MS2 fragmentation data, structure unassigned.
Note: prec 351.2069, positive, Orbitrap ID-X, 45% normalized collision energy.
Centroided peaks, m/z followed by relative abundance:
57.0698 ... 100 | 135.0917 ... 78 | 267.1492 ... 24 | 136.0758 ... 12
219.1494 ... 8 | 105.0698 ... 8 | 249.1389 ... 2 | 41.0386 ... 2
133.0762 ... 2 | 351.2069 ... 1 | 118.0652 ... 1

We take [M+H]+, so the intact neutral weighs 351.2069 - 1.0073 = 350.1996 Da.
5 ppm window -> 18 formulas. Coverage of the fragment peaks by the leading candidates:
C22H26N2O2 +0.6 ppm, 100%
C12H24F2N8O2 +1.7 ppm, 98%
C15H23FN8O +5.0 ppm, 100%
Coverage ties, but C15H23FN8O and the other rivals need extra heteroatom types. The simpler C22H26N2O2 is right (+0.6 ppm; RDBE 11).
Assign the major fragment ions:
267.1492 C17H19N2O+, loss of C5H8O
219.1494 C13H19N2O+, loss of C9H8O
136.0758 C8H10NO+, loss of C14H17NO
135.0917 C8H11N2+, loss of C14H16O2
57.0698 C4H9+, loss of C18H18N2O2; butyl cation
Pretty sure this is Cc1cccc(CC(=O)Nc2ccc3c(c2)N(C(=O)C(C)(C)C)CC3)c1 - formula checks out as C22H26N2O2.
